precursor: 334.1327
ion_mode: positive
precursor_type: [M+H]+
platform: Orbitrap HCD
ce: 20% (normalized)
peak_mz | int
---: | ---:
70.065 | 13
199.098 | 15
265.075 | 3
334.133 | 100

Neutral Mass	333.1259
Candidate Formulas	C15H19N5O2S (-1.6 ppm), C16H20N3O3P (+3.6 ppm), C9H25Cl2N7S (-4.5 ppm); 26 CHNOPSFCl formulas within 5 ppm
Formula	C15H19N5O2S
Precursor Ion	C15H20N5O2S+
Fragments	265.075 C11H13N4O2S+, 199.098 C11H11N4+, 70.065 C4H8N+
Rdbe	9
Groups	sulfonamide, benzene ring, pyrrolidine
Smiles	C=CCNc1n[nH]c(-c2cccc(S(=O)(=O)N3CCCC3)c2)n1
